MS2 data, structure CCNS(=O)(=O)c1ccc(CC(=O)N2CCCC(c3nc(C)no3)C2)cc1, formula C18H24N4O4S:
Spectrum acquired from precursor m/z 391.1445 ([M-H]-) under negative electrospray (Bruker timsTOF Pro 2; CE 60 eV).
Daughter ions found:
152.083 : 100 "C7H10N3O-"; 154.009 : 57; 90.048 : 23 "C7H6-"; 166.098 : 7 "C8H12N3O-"; 106.042 : 6 "C5H4N3-"; 107.004 : 5; 108.012 : 5 "C2H6NO2S-"; 224.040 : 5 "C10H10NO3S-"
CCS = 195.0
